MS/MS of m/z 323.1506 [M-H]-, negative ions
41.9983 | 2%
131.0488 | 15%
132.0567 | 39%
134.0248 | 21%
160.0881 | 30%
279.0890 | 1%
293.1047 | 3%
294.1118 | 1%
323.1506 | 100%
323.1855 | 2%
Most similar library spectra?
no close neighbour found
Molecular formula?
C18H20N4O2
Are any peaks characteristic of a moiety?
41.9983 = cyanate
Compound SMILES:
CCOc1cccc(NC(=O)c2cc3cnn(CC)c3nc2C)c1
Instrument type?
Orbitrap ID-X
Which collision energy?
merged NCE 20/45/60
